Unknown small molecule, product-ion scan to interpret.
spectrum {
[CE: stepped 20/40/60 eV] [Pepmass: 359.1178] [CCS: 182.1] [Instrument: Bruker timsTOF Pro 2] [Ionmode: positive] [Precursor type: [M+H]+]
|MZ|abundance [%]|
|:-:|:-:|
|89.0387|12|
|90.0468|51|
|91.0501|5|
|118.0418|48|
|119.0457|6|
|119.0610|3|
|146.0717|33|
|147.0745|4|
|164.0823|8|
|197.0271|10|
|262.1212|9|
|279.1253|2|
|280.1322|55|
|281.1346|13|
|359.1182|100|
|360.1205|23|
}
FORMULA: C17H18N4O3S
SMILES: Cc1[nH]c2ncnc(NC(=O)c3cccc(CS(C)(=O)=O)c3)c2c1C
